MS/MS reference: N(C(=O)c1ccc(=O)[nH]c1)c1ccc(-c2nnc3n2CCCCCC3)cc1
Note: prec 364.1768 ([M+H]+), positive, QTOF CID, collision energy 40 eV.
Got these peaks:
122.024 121 C6H4NO2+
145.076 37
174.090 38
187.098 34 C10H11N4+
201.114 34 C11H13N4+
240.077 92
243.161 205 C14H19N4+
244.152 110
266.092 41
269.139 20 C15H17N4O+
295.106 144 C15H13N5O2+
308.115 102 C16H14N5O2+
322.130 75 C17H16N5O2+
364.177 999 C20H22N5O2+
